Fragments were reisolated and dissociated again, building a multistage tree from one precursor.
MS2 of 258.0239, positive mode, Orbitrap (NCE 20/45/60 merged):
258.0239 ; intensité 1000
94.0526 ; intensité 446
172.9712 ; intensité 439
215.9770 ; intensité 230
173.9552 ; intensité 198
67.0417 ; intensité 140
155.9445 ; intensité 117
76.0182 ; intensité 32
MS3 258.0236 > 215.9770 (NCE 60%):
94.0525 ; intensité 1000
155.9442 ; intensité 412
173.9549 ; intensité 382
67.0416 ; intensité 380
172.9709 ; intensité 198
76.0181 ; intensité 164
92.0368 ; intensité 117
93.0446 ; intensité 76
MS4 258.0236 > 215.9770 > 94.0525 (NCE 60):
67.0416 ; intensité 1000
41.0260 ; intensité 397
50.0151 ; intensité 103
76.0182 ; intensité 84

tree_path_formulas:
C9H13BrN3O+ -(C3H6)-> C6H7BrN3O+ -(CHBrNO)-> C5H6N2+
How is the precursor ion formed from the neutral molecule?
[M+H]+
Proposed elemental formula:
C9H12BrN3O
2D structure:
CC(C)NC(=O)c1cc(N)ncc1Br
